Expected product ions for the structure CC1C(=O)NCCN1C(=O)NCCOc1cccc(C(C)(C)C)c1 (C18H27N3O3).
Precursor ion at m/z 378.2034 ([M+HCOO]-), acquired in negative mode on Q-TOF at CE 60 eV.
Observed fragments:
#Mass,int,assignment
133.0658,0.289,C9H9O-
134.0731,0.293,
149.0974,1.000,C10H13O-
Ion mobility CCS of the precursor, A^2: 208.3
